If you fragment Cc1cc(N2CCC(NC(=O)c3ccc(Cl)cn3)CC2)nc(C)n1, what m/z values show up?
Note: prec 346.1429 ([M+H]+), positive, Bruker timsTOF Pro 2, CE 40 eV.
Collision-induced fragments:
m=107.0609;h=9
m=111.9953;h=3
m=114.0115;h=2
m=124.0871;h=5
m=136.0874;h=100
m=139.0063;h=3
m=139.9902;h=5
m=162.1031;h=21
m=190.1345;h=49
m=233.1402;h=65
m=346.1431;h=23
